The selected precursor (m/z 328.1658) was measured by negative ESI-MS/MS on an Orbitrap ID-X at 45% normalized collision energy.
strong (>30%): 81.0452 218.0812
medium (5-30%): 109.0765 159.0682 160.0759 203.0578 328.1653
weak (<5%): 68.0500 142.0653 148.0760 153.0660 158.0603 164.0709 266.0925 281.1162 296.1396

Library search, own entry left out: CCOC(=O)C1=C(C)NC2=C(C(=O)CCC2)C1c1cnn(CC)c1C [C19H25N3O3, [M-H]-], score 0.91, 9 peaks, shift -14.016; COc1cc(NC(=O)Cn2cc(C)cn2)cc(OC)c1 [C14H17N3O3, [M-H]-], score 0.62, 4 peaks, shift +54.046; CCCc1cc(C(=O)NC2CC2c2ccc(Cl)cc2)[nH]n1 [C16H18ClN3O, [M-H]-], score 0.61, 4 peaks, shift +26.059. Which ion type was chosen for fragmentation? [M-H]-. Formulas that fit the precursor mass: C18H23N3O3 (-2.6 ppm), C18H26ClF2N (+2.7 ppm), C10H25ClFN7O2 (-3.5 ppm); 17 CHNOPSFCl formulas within 5 ppm. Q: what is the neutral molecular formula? C18H23N3O3. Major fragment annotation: 218.0812 C12H12NO3-, 203.0578 C11H9NO3-, 159.0682 C10H9NO-, 109.0765 C6H9N2-, 81.0452 C4H5N2-. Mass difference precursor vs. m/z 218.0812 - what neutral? C6H10N2. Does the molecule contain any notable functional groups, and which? ester, ketone, methoxy, pyrazole. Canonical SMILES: CCn1cc(C2C(C(=O)OC)=C(C)NC3=C2C(=O)CCC3)c(C)n1. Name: methyl 4-(1-ethyl-3-methyl-1H-pyrazol-4-yl)-2-methyl-5-oxo-1,4,5,6,7,8-hexahydro-3-quinolinecarboxylate.
